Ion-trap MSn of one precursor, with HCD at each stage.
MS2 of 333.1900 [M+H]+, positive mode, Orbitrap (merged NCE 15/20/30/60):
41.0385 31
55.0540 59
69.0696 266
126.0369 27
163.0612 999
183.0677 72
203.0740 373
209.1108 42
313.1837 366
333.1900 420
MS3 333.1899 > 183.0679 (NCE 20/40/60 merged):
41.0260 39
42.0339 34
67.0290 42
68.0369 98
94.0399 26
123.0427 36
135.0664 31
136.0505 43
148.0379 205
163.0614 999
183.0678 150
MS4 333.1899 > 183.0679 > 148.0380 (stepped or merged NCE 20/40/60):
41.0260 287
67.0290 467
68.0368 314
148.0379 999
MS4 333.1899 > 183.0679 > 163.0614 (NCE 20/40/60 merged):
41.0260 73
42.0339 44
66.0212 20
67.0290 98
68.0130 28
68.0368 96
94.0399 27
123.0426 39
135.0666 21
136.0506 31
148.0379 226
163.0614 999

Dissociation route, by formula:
C15H24F3N4O+ -(C8H16F2)-> C7H8FN4O+ -(CH4F)-> C6H4N4O+
C15H24F3N4O+ -(C8H16F2)-> C7H8FN4O+ -(FH)-> C7H7N4O+
Question: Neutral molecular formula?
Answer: C15H23F3N4O
Question: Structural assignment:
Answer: CC(C1CCCCC1)N(C)C(=O)Nc1cn(C)nc1C(F)(F)F
